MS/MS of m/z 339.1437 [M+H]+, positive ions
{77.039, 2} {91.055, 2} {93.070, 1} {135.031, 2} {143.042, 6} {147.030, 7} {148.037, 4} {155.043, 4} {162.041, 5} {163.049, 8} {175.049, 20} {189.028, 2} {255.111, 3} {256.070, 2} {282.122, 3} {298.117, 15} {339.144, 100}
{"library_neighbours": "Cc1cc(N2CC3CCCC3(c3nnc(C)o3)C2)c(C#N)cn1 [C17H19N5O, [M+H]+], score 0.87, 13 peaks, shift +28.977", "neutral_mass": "338.1354", "formula": "C16H17F3N4O", "precursor_ion": "C16H18F3N4O+", "fragments": "255.111 C13H14F3N2+, 175.049 C7H6F3N2+, 163.049 C6H6F3N2+, 162.041 C6H5F3N2+, 148.037 C6H5F3N+", "smiles": "Cc1nnc(C23CCCC2CN(c2ccncc2C(F)(F)F)C3)o1", "instrument": "Bruker timsTOF Pro 2", "collision_energy": "20/40/60 eV combined", "ccs": "175.2"}
